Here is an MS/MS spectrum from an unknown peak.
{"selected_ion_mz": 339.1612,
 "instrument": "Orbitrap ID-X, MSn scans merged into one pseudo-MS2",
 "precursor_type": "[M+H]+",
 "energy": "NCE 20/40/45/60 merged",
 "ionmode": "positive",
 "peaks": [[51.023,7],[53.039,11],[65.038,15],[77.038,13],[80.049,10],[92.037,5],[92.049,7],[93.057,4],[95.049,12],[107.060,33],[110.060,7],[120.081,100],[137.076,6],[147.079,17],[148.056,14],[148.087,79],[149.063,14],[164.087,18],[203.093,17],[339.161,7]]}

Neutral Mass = 338.1543
Precursor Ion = C19H20FN4O+
Fragments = 203.093 C10H11N4O+, 164.087 C10H11FN+, 149.063 C9H8FN+, 148.087 C8H10N3+, 147.079 C8H9N3+
Diagnostic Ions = 77.038 = phenyl
Formula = C19H19FN4O
Rdbe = 12
Groups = amide, benzene ring, pyridine, pyrazole, aryl fluoride
Smiles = Cc1cc(C(=O)N2CCc3cc(F)cc(C)c3C2)c2c(C)[nH]nc2n1
